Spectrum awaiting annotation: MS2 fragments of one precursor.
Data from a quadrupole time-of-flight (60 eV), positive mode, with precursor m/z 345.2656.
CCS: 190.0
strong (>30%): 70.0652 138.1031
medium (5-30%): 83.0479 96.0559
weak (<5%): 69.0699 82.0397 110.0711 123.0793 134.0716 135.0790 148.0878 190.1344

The [M+H]+ assignment implies a neutral mass of 345.2656 - 1.0073 = 344.2583 Da.
Q: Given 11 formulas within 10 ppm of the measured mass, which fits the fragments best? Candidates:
C17H33FN4O2 -1.3 ppm, 96%
C20H32N4O +2.1 ppm, 100%
C18H37N2O2P -2.7 ppm, 99%
C19H37ClN2O -3.2 ppm, 99%
C13H29FN10 +6.5 ppm, 96%
Result: C20H32N4O (+2.1 ppm, RDBE 7). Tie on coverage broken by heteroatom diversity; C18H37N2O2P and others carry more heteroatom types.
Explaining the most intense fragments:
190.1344 C11H16N3+, loss of C9H17NO
138.1031 C7H12N3+, loss of C13H21NO
96.0559 C4H6N3+, loss of C16H27NO
83.0479 C5H7O+, loss of C15H26N4
82.0397 C3H4N3+, loss of C17H29NO
70.0652 C4H8N+, loss of C16H25N3O; pyrrolinium (proline/pyrrolidine immonium)
69.0699 C5H9+, loss of C15H24N4O
Possible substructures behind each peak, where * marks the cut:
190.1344 *CCCC(*)c1nnc2n1CCCCC2
138.1031 *c1nnc2n1CCCCC2
70.0652 *C1CCCN1*
It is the C20H32N4O compound drawn as O=C(CC1CCCCCC1)N1CCCC1c1nnc2n1CCCCC2.
